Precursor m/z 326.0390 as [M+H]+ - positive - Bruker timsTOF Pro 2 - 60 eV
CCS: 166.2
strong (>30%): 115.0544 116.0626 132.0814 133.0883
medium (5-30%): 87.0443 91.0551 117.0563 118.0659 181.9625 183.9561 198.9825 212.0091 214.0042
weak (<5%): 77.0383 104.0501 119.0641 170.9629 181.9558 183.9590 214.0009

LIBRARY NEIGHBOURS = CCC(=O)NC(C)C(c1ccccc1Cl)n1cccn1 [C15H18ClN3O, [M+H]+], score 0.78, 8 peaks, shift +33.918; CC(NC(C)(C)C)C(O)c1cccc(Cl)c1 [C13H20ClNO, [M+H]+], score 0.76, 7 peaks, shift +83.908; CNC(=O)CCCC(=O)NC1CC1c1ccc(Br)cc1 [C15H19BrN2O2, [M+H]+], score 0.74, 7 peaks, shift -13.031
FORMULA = C14H16BrNO3
PRECURSOR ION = C14H17BrNO3+
NAME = N-[1-(3-bromophenyl)cyclopropyl]-1,4-dioxane-2-carboxamide
SMILES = O=C(NC1(c2cccc(Br)c2)CC1)C1COCCO1
